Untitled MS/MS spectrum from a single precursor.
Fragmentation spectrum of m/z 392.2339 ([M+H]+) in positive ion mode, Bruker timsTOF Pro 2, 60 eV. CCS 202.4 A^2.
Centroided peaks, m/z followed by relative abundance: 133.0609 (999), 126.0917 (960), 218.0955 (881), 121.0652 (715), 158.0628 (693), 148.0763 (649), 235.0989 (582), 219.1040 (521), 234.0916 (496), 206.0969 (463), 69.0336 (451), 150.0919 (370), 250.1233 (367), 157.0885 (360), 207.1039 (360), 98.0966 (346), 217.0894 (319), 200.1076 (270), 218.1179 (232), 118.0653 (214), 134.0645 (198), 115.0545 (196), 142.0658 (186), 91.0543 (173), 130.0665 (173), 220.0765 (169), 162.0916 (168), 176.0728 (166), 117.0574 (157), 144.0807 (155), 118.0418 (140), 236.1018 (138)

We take [M+H]+, so the intact neutral weighs 392.2339 - 1.0073 = 391.2266 Da.
Got 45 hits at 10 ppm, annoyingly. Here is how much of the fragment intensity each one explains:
C21H30FN3O3 -1.3 ppm, 79%
C24H29N3O2 +1.7 ppm, 83%
C14H27F2N9O2 +2.7 ppm, 77%
C24H29N3O2 (+1.7 ppm, RDBE 12) gives the best fit to the product ions.
The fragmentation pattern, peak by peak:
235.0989 C16H13NO+, loss of C8H17N2O
218.0955 C16H12N+, loss of C8H18N2O2
148.0763 C9H10NO+, loss of C15H20N2O
126.0917 C7H12NO+, loss of C17H18N2O
121.0652 C8H9O+, loss of C16H21N3O
Which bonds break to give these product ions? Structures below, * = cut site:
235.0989 *C(c1ccc(OC)cc1)c1c[nH]c2ccccc12
218.0955 *CC(c1ccc(*)cc1)c1c[nH]c2ccccc12
148.0763 *NCC(*)c1ccc(OC)cc1
126.0917 *C(=O)C1CCNC1CC
In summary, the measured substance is CCC1NCCC1C(=O)NCC(c1ccc(OC)cc1)c1c[nH]c2ccccc12, of composition C24H29N3O2.
